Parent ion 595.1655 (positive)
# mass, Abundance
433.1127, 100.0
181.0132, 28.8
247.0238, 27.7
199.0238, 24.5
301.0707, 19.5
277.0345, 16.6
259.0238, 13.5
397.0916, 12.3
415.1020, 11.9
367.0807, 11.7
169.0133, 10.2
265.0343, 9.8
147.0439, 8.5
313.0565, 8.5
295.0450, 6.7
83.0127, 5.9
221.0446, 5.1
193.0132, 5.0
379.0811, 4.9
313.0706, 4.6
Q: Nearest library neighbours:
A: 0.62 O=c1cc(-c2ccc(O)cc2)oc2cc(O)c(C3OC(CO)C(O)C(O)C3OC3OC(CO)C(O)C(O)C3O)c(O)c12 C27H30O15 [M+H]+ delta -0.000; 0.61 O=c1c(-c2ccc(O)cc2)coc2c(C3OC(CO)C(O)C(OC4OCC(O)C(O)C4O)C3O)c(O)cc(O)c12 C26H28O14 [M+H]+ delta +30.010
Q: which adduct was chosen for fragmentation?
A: [M+H-H2O]+
Q: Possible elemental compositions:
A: C27H32O16 (-0.4 ppm), C22H29N8O11P (-0.9 ppm), C23H35Cl2FN6O6S (-2.0 ppm), C23H33ClF3N6O4PS (+4.2 ppm); 483 CHNOPSFCl formulas within 5 ppm
Q: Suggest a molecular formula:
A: C27H32O16
Q: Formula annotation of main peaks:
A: 433.1127 C21H21O10+, 415.1020 C21H19O9+, 397.0916 C21H17O8+, 367.0807 C20H15O7+, 301.0707 C16H13O6+, 277.0345 C13H9O7+, 199.0238 C8H7O6+, 181.0132 C8H5O5+
Q: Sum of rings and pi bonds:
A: 12
Q: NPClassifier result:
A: Shikimates and Phenylpropanoids; Flavonoids; Chalcones
Q: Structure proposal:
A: O=C1C(=C(O)C=Cc2ccc(O)cc2)C(O)=C(C2OC(CO)C(O)C(O)C2O)C(=O)C1(O)C1OC(CO)C(O)C(O)C1O
Q: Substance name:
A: Hydroxysafflor Yellow A
Q: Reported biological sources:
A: Carthamus tinctorius
Q: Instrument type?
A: Orbitrap ID-X, MSn scans merged into one pseudo-MS2
Q: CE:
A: merged NCE 15/20/40/60
